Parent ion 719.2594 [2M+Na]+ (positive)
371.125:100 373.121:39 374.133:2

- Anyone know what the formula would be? C17H21ClN4O2
- Instrument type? Bruker timsTOF Pro 2
- CE: 40 eV
- Collision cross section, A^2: 259.1
